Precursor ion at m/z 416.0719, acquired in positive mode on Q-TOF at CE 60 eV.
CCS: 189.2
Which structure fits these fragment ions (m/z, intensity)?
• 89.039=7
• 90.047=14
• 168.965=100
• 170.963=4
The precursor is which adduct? [M+H]+
Formula: C18H18BrN5O2
Proposed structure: Cn1nc(C(=O)N(CCn2ccnc2)Cc2ccccc2Br)ccc1=O
